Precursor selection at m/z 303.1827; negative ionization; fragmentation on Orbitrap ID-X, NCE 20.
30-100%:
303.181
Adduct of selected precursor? [M-H]-
Which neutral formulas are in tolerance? C16H24N4O2 (+0.2 ppm), C9H24N10S (-2.1 ppm), C13H25FN4O3 (-3.6 ppm), C15H28O6 (+4.6 ppm); 7 CHNOPSFCl formulas within 5 ppm
Write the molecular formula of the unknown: C16H24N4O2
